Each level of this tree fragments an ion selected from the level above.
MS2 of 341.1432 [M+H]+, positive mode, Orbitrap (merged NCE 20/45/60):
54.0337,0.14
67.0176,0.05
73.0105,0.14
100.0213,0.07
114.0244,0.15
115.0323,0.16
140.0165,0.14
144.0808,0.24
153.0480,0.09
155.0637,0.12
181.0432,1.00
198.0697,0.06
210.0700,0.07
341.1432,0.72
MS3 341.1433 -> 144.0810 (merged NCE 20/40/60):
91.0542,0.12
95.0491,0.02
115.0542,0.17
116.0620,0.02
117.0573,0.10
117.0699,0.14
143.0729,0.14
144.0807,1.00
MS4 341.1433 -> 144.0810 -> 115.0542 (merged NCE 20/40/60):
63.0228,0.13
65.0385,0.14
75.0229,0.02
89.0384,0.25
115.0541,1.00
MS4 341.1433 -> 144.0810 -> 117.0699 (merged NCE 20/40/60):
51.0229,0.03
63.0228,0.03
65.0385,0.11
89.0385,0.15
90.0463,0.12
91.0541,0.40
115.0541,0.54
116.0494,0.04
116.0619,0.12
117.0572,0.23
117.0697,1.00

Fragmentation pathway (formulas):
C18H21N4OS+ -(C8H11N3OS)-> C10H10N+ -(CH3N)-> C9H7+
C18H21N4OS+ -(C8H11N3OS)-> C10H10N+ -(CHN)-> C9H9+
1. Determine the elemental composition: C18H20N4OS
2. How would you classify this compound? Indoles and derivatives / Indoles
3. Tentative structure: Cc1nc(NC2CC2)sc1C(=O)NCCc1c[nH]c2ccccc12
